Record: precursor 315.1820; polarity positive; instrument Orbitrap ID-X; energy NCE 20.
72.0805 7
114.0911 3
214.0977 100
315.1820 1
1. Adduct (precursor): [M+H]+
2. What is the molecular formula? C17H22N4O2
3. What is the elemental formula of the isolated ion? C17H23N4O2+
4. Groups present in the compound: amide; methoxy; aniline nitrogen; benzene ring; pyrimidine
5. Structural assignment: COc1ccnc(Nc2ccc(CN(C(C)=O)C(C)C)cc2)n1
